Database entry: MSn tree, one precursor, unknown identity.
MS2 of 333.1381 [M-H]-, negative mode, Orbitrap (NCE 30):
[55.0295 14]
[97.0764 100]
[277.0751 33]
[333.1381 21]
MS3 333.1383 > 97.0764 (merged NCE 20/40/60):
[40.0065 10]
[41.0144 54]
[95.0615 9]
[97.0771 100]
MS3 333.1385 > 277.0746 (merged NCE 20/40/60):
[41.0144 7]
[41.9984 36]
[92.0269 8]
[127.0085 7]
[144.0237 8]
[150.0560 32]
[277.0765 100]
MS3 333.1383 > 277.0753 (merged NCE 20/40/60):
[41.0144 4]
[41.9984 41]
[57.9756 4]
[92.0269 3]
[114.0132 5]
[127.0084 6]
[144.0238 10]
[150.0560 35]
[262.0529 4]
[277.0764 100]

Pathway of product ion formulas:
C16H21N4O2S- -(C4H8)-> C12H13N4O2S-
FORMULA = C16H22N4O2S
SMILES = CCCCn1c(CNC(=O)c2ccc(OC)cc2)nnc1SC
